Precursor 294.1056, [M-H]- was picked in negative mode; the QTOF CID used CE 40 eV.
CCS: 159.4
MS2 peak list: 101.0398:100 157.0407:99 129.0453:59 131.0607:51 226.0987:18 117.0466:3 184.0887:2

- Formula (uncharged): C14H15F2N3O2
- Suggested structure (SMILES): N1(C(=O)Cc2n[nH]c3ccccc23)CCC(OC(F)F)C1
